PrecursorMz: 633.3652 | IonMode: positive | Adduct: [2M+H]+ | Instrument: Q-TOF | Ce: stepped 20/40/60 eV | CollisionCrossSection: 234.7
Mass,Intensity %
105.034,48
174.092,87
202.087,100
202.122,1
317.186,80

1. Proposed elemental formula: C18H24N2O3
2. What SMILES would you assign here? O=C(C1CCCN1C(=O)c1ccccc1)N1CCC(CO)CC1
